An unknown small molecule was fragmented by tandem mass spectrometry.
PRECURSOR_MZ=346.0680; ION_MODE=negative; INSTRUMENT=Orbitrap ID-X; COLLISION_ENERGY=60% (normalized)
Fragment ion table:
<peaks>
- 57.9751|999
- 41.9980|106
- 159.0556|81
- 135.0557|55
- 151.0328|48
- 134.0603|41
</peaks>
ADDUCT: [M-H]-
PRECURSOR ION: C16H16N3O2S2-
FORMULA: C16H17N3O2S2
SMILES: Cc1ccccc1C(=O)NC(=S)Nc1sc(C)c(C)c1C(N)=O
